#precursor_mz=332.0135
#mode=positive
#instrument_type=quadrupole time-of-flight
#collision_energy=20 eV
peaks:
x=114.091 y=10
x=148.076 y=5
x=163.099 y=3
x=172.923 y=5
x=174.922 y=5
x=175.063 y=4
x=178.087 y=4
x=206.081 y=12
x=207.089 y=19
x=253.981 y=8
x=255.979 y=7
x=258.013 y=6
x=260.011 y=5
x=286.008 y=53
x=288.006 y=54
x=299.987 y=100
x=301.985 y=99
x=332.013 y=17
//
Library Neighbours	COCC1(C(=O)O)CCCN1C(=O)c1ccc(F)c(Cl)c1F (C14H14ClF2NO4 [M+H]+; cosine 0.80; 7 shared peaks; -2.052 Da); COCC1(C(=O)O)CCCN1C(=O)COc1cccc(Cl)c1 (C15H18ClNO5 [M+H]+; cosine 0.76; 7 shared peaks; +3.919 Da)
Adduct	[M+H]+
Formula	C12H14BrNO5
Rdbe	6
Smiles	COCC1(C(=O)O)CCCN1C(=O)c1coc(Br)c1
Name	1-(5-bromofuran-3-carbonyl)-2-(methoxymethyl)pyrrolidine-2-carboxylic acid
